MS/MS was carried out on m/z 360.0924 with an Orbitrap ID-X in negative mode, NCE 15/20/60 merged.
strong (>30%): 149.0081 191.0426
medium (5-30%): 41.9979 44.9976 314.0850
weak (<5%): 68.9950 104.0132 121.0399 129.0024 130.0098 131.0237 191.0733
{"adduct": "[M+HCOO]-", "formula": "C12H12F3N5O2", "smiles": "CC(C(=O)Nc1cnn(C)c1)n1nc(C(F)(F)F)ccc1=O"}
